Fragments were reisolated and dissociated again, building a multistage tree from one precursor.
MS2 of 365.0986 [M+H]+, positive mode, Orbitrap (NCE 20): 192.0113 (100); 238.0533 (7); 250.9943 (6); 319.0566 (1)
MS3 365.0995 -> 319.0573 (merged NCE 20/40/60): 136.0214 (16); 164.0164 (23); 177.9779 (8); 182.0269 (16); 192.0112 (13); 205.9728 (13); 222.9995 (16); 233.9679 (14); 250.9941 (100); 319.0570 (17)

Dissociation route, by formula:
C17H21N2O3S2+ -(C2H6O)-> C15H15N2O2S2+
1. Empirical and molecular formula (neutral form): C17H20N2O3S2
2. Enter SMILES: CCOC(=O)c1c(-c2ccco2)csc1NC(=S)NC1CCCC1
